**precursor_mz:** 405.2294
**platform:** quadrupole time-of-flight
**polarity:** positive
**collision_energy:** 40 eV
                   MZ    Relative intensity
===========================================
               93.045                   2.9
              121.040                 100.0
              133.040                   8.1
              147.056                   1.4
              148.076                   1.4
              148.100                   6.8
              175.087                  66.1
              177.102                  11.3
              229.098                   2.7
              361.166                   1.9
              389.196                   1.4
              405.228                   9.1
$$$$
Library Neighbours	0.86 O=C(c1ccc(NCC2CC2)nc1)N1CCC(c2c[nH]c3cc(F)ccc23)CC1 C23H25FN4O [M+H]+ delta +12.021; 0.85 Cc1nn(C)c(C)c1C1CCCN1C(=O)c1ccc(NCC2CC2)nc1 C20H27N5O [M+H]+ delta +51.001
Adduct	[M+H]+
Candidate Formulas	C17H34F2O8 (-0.1 ppm), C17H28N10S (+0.5 ppm), C24H28N4O2 (+2.2 ppm), C21H32N4O2S (-6.1 ppm), C16H27F3N8O (-9.6 ppm); 78 CHNOPSFCl formulas within 10 ppm
Formula	C24H28N4O2
Fragments	177.102 C10H13N2O+; 175.087 C10H11N2O+; 148.100 C9H12N2+; 133.040 C7H5N2O+; 121.040 C6H5N2O+
Smiles	COc1ccc2[nH]cc(C3CCN(C(=O)c4ccc(NCC5CC5)nc4)CC3)c2c1
Name	N-(cyclopropylmethyl)-5-[4-(5-methoxy-1H-indol-3-yl)piperidine-1-carbonyl]pyridin-2-amine
